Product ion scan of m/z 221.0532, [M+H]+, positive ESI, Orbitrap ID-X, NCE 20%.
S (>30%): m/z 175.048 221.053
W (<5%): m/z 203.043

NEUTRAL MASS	220.0460
CANDIDATE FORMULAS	C8H7F3N2O2 (-0.2 ppm), C13H10ClF (+1.9 ppm), C9H11F2O2P (-2.5 ppm), C6H12N4OS2 (+3.0 ppm), C10H11ClF2O (-3.3 ppm)
FORMULA	C8H7F3N2O2
SMILES	O=C(O)CNc1ccc(C(F)(F)F)cn1
